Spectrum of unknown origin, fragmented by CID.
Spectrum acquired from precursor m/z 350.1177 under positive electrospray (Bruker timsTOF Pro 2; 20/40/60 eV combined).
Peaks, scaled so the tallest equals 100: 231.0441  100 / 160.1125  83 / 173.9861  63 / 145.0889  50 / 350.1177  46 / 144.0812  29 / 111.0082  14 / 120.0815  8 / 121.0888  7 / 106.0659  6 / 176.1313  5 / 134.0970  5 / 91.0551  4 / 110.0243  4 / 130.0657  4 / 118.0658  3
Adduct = [M+H]+
Formula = C16H19N3O4S
Smiles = CC1CN(C)c2ccccc2CN1C(=O)c1ccc(S(N)(=O)=O)o1
